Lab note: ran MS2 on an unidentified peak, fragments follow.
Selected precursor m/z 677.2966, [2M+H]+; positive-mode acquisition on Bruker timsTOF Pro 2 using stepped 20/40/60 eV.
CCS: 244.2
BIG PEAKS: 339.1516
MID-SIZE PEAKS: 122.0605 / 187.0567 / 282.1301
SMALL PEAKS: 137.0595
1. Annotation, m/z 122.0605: C7H8NO+
2. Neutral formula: C17H20F2N2O3
3. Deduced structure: c1(C)cc(C)c(C(=O)N(C)Cc2ccc(OC(F)F)c(OC)c2)[nH]1
